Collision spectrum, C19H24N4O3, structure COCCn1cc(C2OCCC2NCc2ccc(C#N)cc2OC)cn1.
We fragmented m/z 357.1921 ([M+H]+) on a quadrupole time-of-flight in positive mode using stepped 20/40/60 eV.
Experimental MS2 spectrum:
• 357.192|86
• 339.182|3
• 327.181|5
• 211.132|9
• 195.114|7
• 180.114|4
• 146.061|70
• 144.056|4
• 118.065|7
• 116.050|100
• 91.055|3
• 89.039|31
